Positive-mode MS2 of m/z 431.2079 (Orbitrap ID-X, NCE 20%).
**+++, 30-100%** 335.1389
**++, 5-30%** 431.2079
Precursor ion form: [M+H]+
Monoisotopic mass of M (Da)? 430.2005
Possible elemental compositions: C25H26N4O3 (+0.3 ppm), C18H26N10OS (-1.3 ppm), C12H25F3N10O4 (-1.4 ppm), C13H30N6O10 (-4.0 ppm); 69 CHNOPSFCl formulas within 5 ppm
Anyone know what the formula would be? C25H26N4O3
Which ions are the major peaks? 335.1389 C20H19N2O3+
Enter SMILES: COc1ccc(CC(=O)Nc2ccc(-c3nc(Cn4nc(C)cc4C)c(C)o3)cc2)cc1
